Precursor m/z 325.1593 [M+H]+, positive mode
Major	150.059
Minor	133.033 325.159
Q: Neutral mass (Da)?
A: 324.1508
Q: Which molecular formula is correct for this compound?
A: C16H24N2O3S
Q: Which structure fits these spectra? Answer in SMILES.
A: Cc1cccc(C(C)CNC(=O)NCC2CCCS2(=O)=O)c1
Q: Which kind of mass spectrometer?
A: Bruker timsTOF Pro 2
Q: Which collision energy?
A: 20 eV
